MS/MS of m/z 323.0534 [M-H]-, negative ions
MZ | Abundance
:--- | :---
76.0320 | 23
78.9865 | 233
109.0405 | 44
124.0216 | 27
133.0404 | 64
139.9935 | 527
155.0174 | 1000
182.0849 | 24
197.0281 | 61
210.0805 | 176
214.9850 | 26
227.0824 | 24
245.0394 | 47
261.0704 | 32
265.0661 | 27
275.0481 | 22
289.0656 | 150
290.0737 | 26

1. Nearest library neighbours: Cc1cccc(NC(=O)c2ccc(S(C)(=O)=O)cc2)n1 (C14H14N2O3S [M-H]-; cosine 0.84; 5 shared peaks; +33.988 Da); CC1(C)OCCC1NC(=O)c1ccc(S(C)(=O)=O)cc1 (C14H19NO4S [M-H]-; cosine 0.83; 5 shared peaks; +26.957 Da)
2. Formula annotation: C14H16N2O3S2
3. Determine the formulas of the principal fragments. 197.0281 C9H9O3S-; 155.0174 C7H7O2S-; 139.9935 C6H4O2S-; 78.9865 CH3O2S-
4. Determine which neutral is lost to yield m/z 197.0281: C5H6N2S
5. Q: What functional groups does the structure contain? amide; sulfone; benzene ring; thiazole
6. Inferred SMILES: N(C(=O)c1ccc(S(C)(=O)=O)cc1)C(C)c1csc(C)n1
7. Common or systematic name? 4-methanesulfonyl-N-[1-(2-methyl-1,3-thiazol-4-yl)ethyl]benzamide
8. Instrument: Bruker timsTOF Pro 2
9. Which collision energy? 40 eV
10. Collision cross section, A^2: 182.0
